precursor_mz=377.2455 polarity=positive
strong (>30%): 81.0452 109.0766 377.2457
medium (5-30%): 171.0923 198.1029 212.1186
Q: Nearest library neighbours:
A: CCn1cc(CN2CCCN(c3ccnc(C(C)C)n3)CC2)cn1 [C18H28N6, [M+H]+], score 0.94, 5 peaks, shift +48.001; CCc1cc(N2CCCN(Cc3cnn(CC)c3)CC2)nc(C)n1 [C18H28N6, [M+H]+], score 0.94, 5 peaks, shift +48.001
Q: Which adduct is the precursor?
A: [M+H]+
Q: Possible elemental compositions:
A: C20H37ClO4 (+0.5 ppm), C22H28N6 (+1.8 ppm), C14H29FN8O3 (+9.5 ppm); 32 CHNOPSFCl formulas within 10 ppm
Q: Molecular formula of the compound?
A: C22H28N6
Q: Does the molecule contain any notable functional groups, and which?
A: tertiary amine, benzene ring, pyrazole, pyrimidine
Q: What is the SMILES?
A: CCn1cc(CN2CCCN(c3ccnc(Cc4ccccc4)n3)CC2)cn1
Q: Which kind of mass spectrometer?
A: Bruker timsTOF Pro 2
Q: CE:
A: stepped 20/40/60 eV
Q: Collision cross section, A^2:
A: 190.3
